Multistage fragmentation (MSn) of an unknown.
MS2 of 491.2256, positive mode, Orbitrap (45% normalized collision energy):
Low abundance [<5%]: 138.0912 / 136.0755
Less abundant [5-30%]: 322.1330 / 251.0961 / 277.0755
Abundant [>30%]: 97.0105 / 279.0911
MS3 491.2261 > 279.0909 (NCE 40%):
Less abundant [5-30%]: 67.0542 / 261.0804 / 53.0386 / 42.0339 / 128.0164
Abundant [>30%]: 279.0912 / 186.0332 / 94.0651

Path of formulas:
C23H35N6O2S2+ -(C11H20N2S)-> C12H15N4O2S+
Q: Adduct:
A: [M+H]+
Q: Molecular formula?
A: C23H34N6O2S2
Q: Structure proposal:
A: CCCCN(CCNC(=O)C1CCCN(c2nnc(N3CCCC3=O)s2)C1)Cc1cccs1
